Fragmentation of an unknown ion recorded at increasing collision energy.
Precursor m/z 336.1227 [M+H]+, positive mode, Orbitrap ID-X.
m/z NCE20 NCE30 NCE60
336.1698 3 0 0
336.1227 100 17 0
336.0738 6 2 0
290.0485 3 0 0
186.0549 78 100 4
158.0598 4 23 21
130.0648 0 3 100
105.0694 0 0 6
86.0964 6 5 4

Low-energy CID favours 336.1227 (C20H18NO4+), whereas high-energy CID favours 130.0648 (C9H8N+).
{"formula": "C20H17NO4", "name": "2-(4-methylphenyl)-2-oxoethyl 2-hydroxy-6-methyl-4-quinolinecarboxylate", "smiles": "Cc1ccc(C(=O)COC(=O)c2cc(=O)[nH]c3ccc(C)cc23)cc1"}
